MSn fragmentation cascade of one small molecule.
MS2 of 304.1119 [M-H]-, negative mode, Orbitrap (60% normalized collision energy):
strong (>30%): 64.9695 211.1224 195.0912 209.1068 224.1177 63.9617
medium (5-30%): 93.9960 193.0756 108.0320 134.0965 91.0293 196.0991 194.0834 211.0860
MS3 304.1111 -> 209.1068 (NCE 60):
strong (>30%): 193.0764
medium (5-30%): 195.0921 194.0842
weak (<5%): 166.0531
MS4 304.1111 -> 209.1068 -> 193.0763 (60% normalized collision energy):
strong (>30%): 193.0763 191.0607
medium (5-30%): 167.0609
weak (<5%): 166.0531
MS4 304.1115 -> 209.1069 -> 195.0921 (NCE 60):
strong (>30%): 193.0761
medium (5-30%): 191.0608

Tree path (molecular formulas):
C15H18N3O2S- -(CH5NO2S)-> C14H13N2- -(CH4)-> C13H9N2-
C15H18N3O2S- -(CH5NO2S)-> C14H13N2- -(CH2)-> C13H11N2-
{"formula": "C15H19N3O2S", "class": "Pyridinesulfonamides", "smiles": "CNS(=O)(=O)c1cccnc1Nc1cccc(C(C)C)c1"}
